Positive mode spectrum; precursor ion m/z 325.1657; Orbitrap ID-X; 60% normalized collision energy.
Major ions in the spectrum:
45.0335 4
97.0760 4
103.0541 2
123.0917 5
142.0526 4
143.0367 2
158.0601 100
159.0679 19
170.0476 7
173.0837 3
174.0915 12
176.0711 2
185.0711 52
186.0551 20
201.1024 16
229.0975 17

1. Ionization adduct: [M+H]+
2. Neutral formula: C18H20N4O2
3. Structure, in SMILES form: COc1ccc2nccc(C(=O)NCCn3nc(C)cc3C)c2c1
